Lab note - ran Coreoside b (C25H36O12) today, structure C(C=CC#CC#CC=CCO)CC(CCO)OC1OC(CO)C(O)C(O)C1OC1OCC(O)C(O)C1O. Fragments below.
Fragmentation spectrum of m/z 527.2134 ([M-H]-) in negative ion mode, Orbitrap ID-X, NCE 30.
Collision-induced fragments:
Peak m/z;Height;label
59.013;41;C2H3O2-
71.013;29;C3H3O2-
89.024;76;C3H5O3-
101.024;30;C4H5O3-
113.024;14;C5H5O3-
119.034;16;C4H7O4-
131.034;64;C5H7O4-
149.045;84;C5H9O5-
191.055;100;C7H11O6-
233.065;19;C9H13O7-
